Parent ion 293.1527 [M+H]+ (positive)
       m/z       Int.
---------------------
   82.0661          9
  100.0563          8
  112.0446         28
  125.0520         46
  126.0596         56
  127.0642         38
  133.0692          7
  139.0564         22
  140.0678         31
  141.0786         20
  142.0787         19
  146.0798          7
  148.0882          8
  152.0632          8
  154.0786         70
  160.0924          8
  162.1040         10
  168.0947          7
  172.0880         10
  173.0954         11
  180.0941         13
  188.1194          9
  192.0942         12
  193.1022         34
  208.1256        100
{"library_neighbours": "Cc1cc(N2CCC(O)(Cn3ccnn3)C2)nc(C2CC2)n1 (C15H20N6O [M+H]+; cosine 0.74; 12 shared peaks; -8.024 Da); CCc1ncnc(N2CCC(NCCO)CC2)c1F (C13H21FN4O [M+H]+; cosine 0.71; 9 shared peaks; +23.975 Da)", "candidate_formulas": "C12H24N2O4S (-0.9 ppm), C13H17FN6O (+2.2 ppm), C12H21F5O2 (-2.6 ppm), C18H19F3 (+5.3 ppm), C14H26Cl2N2 (-6.4 ppm); 24 CHNOPSFCl formulas within 10 ppm", "formula": "C13H17FN6O", "precursor_ion": "C13H18FN6O+", "fragments": "208.1256 C11H15FN3+; 154.0786 C7H9FN3+; 126.0596 C6H7FN2+; 125.0520 C6H6FN2+; 112.0446 C5H5FN2+", "smiles": "CCc1ncnc(N2CCC(O)(Cn3ccnn3)C2)c1F", "instrument": "Bruker timsTOF Pro 2", "collision_energy": "60 eV", "ccs": "162.9"}
